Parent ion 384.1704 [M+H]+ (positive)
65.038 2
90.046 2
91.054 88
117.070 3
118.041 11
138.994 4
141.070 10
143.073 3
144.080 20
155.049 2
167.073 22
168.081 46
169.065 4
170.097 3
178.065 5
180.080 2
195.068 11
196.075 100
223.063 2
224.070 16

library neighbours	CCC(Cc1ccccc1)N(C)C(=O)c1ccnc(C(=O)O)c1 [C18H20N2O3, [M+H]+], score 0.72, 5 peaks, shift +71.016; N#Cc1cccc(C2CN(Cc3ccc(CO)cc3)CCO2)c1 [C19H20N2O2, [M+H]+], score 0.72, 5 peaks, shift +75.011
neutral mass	383.1634
formula	C24H21N3O2
diagnostic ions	91.054 = benzyl/tropylium
class	Indoles and derivatives / Indoles
smiles	O=C(NCCc1c[nH]c2ccccc12)c1cc2occc2n1Cc1ccccc1
instrument	Orbitrap ID-X
collision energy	NCE 60%
